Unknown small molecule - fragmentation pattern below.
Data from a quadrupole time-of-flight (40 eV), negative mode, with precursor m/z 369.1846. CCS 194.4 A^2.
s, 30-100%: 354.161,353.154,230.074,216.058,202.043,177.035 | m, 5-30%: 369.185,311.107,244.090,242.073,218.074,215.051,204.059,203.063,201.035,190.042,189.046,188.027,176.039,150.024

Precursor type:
[M-H]-
Which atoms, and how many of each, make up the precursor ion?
C19H22FN6O-
Main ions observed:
353.154 C18H18FN6O-, 216.058 C11H7FN3O-, 202.043 C10H5FN3O-
Assigned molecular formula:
C19H23FN6O
Structural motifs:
methoxy, aniline nitrogen, benzene ring, piperidine, pyrazole, pyrimidine, aryl fluoride
Identify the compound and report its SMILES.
COc1cc2c(NC3CCCN(c4cc(C)nn4C)C3)ncnc2cc1F
